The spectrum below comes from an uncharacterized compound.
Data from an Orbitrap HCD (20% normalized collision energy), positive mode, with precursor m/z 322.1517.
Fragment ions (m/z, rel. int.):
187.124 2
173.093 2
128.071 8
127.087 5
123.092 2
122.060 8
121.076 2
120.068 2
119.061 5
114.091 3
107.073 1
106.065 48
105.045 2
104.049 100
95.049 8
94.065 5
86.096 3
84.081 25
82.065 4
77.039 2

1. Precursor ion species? [M+H]+
2. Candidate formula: C14H19N5O4
3. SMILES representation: [N-]=[N+]=Nc1ccccc1COC(=O)NCCCCC(N)C(=O)O
